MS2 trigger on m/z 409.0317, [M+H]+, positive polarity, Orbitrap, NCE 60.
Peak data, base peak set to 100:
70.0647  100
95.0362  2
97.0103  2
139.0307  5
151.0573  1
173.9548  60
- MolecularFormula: C18H18BrClN2O2
- Resolved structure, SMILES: Brc1cnccc1OC1CCN(C(=O)CCc2cccc(Cl)c2)C1
